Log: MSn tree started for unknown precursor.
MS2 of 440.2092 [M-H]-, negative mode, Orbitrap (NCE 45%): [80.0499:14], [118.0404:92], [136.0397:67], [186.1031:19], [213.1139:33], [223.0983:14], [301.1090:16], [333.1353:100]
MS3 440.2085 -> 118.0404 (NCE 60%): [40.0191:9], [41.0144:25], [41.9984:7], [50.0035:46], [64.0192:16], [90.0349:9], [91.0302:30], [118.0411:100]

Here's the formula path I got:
C26H26N5O2- -(C20H22N2O2)-> C6H4N3-
Q: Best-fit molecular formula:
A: C26H27N5O2
Q: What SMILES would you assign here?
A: COc1ccccc1C(=O)N1CCCC2(C1)Nc1cccnc1N=C2NCc1ccccc1
